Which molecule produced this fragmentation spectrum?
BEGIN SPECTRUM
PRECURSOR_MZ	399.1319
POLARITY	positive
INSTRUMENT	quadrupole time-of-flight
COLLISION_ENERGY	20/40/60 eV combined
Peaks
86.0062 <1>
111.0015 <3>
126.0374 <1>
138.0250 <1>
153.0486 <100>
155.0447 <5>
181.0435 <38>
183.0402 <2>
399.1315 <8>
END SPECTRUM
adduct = [M+H]+
precursor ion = C20H23N4OS2+
fragments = 181.0435 C8H9N2OS+; 153.0486 C7H9N2S+
formula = C20H22N4OS2
groups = amide, benzene ring, pyrrolidine, thiazole
smiles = Cc1ccc(Cc2sc(NC(=O)C3CCCN3c3nccs3)nc2C)cc1
